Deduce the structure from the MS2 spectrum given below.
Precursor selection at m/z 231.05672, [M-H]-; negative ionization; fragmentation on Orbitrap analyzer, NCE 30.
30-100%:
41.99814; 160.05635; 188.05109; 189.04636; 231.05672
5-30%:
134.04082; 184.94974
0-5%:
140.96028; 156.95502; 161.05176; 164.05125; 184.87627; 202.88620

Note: [M-H]- assumed; M = 231.05672 + 1.0073 = 232.0640 Da.
We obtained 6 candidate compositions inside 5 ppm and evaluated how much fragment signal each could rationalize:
C15H8N2O +1.4 ppm, 32%
C7H9F5N2O +2.1 ppm, 32%
C12H9FN2O2 -3.5 ppm, 94%
C7H12N4O3S +4.2 ppm, 60%
Checked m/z 160.05635 again - fits C10H7FN- under C12H9FN2O2, nothing fits under C7H12N4O3S.
Formula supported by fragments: C12H9FN2O2, -3.5 ppm, RDBE 9.
Can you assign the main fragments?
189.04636 C10H6FN2O-, loss of C2H2O
188.05109 C11H7FNO-, loss of isocyanic acid (CHNO)
160.05635 C10H7FN-, loss of C2HNO2
134.04082 C8H5FN-, loss of C4H3NO2
41.99814 CNO-, loss of C11H8FNO; cyanate
Solution: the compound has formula C12H9FN2O2 and SMILES O=C1CC(c2c[nH]c3ccc(F)cc23)C(=O)N1.
What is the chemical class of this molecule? Indoles and derivatives / Indoles
